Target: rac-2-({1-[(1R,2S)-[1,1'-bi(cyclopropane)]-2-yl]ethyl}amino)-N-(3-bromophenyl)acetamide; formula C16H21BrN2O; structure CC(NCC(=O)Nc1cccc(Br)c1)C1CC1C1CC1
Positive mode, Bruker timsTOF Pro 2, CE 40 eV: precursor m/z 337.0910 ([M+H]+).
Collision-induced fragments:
mass	183.975	171.977	138.129	109.101	95.086	94.078	93.058	82.066	81.070	79.054	77.039	68.050	67.054	65.039
RA	23	53	7	41	5	5	14	19	50	14	6	8	100	11
ion	C7H7BrN+	C6H7BrN+	C9H16N+	C8H13+	C7H11+	C7H10+	C6H7N+	C5H8N+	C6H9+	C6H7+	C6H5+	C4H6N+	C5H7+	C5H5+
